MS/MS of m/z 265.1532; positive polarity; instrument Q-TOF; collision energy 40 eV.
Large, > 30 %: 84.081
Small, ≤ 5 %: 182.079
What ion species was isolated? [M+H]+
MONOISOTOPIC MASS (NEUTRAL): 264.1449
What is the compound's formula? C12H19F3N2O
Give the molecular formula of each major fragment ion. 84.081 C5H10N+
Anyone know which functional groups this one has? amide; secondary amine; piperidine; trifluoromethyl
Structure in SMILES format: O=C(C1CCCCN1)N1CCCC(C(F)(F)F)C1
